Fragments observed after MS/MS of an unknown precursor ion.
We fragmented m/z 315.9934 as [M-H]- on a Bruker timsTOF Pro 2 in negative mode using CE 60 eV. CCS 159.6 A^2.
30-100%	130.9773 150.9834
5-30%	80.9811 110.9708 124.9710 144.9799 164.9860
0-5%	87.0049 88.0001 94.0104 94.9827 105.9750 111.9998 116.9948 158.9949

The [M-H]- assignment implies a neutral mass of 315.9934 + 1.0073 = 317.0007 Da.
Elemental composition C9H10F3NO4S2 (+1.1 ppm, RDBE 4), picked from 71 formulas within 10 ppm.
The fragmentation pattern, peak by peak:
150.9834 C5H2F3S-, loss of C4H7NO4S
130.9773 C5HF2S-, loss of C4H8FNO4S
110.9708 C5FS-, loss of C4H9F2NO4S
Substructure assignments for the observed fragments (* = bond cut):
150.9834 *c1ccc(C(F)(F)F)s1
We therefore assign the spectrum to CN(CCC(=O)O)S(=O)(=O)c1ccc(C(F)(F)F)s1, a compound of formula C9H10F3NO4S2.
